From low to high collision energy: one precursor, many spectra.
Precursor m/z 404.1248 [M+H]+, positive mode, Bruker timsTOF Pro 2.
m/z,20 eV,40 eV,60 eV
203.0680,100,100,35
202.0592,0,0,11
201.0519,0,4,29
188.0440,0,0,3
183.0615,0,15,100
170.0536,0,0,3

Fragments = 203.0680 C13H9F2+, 201.0519 C13H7F2+
Formula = C20H19F2N3O2S
Name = 3-{[bis(4-fluorophenyl)methyl]sulfanyl}-4-[(oxolan-2-yl)methyl]-4,5-dihydro-1H-1,2,4-triazol-5-one
Smiles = O=c1[nH]nc(SC(c2ccc(F)cc2)c2ccc(F)cc2)n1CC1CCCO1
